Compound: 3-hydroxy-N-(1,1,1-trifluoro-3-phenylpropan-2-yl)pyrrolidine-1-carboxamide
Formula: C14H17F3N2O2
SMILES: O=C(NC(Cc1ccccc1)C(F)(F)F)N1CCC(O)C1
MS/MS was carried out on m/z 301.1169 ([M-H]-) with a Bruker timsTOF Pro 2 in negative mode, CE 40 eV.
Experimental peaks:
Major: [118.066]
Moderate: [68.995, 84.047, 116.052, 128.050, 168.061, 168.067]
Minor: [213.067, 231.111, 233.076]
Ion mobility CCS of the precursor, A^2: 162.9
